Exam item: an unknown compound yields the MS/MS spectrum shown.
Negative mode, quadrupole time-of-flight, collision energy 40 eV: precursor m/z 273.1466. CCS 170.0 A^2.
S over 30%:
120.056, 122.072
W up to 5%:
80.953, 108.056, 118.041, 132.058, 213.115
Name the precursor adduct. [M-H]-. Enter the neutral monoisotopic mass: 274.1542. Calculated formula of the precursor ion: C13H17N6O-. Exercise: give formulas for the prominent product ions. 122.072 C6H8N3-; 120.056 C6H6N3-; 108.056 C5H6N3-. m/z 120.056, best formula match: C6H6N3-. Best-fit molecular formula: C13H18N6O. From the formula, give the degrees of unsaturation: 8. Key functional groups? pyrimidine. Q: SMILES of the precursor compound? Cc1ccnc(N(C)CC2OCCC2c2ncn[nH]2)n1.
